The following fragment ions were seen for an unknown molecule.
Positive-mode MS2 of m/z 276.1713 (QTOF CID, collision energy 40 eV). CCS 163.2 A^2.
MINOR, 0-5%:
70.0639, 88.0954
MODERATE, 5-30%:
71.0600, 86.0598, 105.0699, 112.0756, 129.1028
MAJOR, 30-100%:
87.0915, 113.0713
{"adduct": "[M+H]+", "formula": "C15H21N3O2", "groups": "amide, urea, benzene ring, piperazine", "name": "4-acetyl-N-(2-phenylethyl)piperazine-1-carboxamide", "smiles": "CC(=O)N1CCN(C(=O)NCCc2ccccc2)CC1"}
